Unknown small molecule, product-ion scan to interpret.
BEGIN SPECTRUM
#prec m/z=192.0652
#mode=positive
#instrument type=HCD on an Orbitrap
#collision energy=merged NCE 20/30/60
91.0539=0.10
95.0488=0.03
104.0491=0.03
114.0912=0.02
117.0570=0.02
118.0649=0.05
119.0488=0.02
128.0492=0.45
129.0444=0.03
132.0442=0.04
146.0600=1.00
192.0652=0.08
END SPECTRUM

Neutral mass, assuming [M+H]+: 192.0652 - 1.0073 = 191.0579 Da.
Formula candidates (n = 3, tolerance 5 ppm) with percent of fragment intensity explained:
C8H11F2NS -0.5 ppm, 6%
C10H9NO3 -1.7 ppm, 97%
C5H10ClN5O +2.8 ppm, 2%
The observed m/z 146.0600 matches C9H8NO+, which is contained in C10H9NO3 and absent from C8H11F2NS.
Highest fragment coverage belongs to C10H9NO3, which deviates by -1.7 ppm and has RDBE 7.
Proposed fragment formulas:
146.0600 C9H8NO+, loss of formic acid (or H2O + CO) (CH2O2)
132.0442 C8H6NO+, loss of C2H4O2
128.0492 C9H6N+, loss of CH4O3
118.0649 C8H8N+, loss of C2H2O3
91.0539 C7H7+, loss of C3H3NO3; benzyl/tropylium
Likely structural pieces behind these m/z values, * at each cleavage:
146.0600 *C1CC(=O)Nc2ccccc21
132.0442 *CC(=O)Nc1ccccc1*
Chemical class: Organoheterocyclic compounds > Quinolines and derivatives
We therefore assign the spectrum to O=C1CC(C(=O)O)c2ccccc2N1, a compound of formula C10H9NO3.
